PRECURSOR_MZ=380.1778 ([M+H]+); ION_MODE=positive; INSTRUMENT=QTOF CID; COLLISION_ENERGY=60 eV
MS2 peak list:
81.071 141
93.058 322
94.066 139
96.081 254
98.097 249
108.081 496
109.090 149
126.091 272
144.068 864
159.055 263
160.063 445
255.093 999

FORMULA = C22H22FN3O2
SMILES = CC1CC(C(=O)Nc2ccc(Oc3ccc(F)cc3)c3ccncc23)CCN1
